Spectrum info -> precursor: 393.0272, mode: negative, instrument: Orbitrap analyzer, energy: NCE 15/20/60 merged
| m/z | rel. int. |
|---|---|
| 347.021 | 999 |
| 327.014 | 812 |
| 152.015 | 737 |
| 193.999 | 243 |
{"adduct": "[M+HCOO]-", "neutral_mass": "348.0289", "candidate_formulas": "C14H9ClF4N2O2 (+0.4 ppm), C9H15ClF2N4O2S2 (-0.9 ppm), C9H10Cl2F4N6 (+2.8 ppm); 74 CHNOPSFCl formulas within 5 ppm", "formula": "C14H9ClF4N2O2", "fragments": "347.021 C14H8ClF4N2O2-; 327.014 C14H7ClF3N2O2-; 193.999 C7H4ClF3N-", "neutral_losses": "CH2O2 (formic acid from the adduct) to 347.021", "groups": "phenol, urea, benzene ring, trifluoromethyl, aryl fluoride, aryl chloride", "smiles": "O=C(Nc1ccc(Cl)c(C(F)(F)F)c1)Nc1ccc(O)cc1F"}
